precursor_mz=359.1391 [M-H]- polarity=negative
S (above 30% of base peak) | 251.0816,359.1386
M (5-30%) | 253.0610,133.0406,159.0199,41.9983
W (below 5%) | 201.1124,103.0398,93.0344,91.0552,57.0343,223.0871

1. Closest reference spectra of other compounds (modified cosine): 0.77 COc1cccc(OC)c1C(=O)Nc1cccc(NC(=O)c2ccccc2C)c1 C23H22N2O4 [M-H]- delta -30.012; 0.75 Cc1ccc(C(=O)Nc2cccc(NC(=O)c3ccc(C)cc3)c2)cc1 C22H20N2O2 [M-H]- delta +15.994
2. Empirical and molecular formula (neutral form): C22H20N2O3
3. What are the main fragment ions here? 253.0610 C14H9N2O3-, 251.0816 C15H11N2O2-, 133.0406 C7H5N2O-
4. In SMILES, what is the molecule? COc1ccccc1C(=O)Nc1cccc(NC(=O)c2cccc(C)c2)c1
5. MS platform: Orbitrap ID-X, MSn scans merged into one pseudo-MS2
6. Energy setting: stepped or merged NCE 20/40/45/60
